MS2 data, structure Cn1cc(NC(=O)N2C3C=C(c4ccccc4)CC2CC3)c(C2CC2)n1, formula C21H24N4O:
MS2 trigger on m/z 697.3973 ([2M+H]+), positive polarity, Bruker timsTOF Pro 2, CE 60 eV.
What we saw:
BEGIN PEAKS
91.054	36.0 "C7H7+"
164.084	41.8 "C8H10N3O+"
186.130	100.0 "C13H16N+"
186.140	36.5
349.202	26.5 "C21H25N4O+"
END PEAKS
